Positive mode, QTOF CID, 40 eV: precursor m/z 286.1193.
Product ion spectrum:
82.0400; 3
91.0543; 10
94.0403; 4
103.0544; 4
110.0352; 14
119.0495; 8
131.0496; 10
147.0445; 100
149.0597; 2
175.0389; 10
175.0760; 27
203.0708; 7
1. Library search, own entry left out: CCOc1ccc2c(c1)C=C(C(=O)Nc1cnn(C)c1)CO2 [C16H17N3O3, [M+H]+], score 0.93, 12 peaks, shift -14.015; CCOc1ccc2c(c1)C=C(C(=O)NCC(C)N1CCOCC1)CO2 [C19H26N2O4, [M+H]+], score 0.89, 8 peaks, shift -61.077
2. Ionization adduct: [M+H]+
3. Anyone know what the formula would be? C15H15N3O3
4. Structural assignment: CCOc1ccc2c(c1)C=C(C(=O)Nc1cn[nH]c1)CO2
